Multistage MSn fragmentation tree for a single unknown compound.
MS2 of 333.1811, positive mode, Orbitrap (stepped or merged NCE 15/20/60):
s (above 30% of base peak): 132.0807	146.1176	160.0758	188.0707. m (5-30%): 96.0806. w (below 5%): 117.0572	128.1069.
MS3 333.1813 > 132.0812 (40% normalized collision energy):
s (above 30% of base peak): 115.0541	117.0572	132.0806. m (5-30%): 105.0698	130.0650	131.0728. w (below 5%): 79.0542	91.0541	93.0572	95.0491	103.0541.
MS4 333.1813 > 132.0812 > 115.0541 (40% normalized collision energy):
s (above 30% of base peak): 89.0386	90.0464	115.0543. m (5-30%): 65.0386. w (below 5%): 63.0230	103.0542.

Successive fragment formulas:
C18H25N2O4+ -(C9H15NO4)-> C9H10N+ -(H3N)-> C9H7+
adduct: [M+H]+
formula: C18H24N2O4
smiles: COCC1(O)CCN(C(=O)CN2C(=O)CCc3ccccc32)CC1
